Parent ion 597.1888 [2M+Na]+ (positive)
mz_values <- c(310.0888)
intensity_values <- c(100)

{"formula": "C11H12F3N5O", "fragments": "310.0888 C11H12F3N5NaO+", "instrument": "Bruker timsTOF Pro 2", "collision_energy": "20 eV", "ccs": "221.4"}
